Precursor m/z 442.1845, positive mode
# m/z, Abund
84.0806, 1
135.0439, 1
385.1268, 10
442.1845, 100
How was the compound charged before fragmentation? [M+H]+
Candidate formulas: C14H29Cl2N9O3 (+0.4 ppm), C23H22F3N5O (-1.0 ppm), C12H27F4N7O4S (-2.1 ppm), C16H27F3N5O4P (+4.4 ppm); 74 CHNOPSFCl formulas within 5 ppm
Based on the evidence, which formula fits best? C23H22F3N5O
Formula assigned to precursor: C23H23F3N5O+
Q: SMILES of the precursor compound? CN1CCN(c2ccc(-c3cccc(NC(=O)c4ccc(C(F)(F)F)cc4)c3)nn2)CC1
MS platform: Orbitrap ID-X
Collision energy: 20% (normalized)
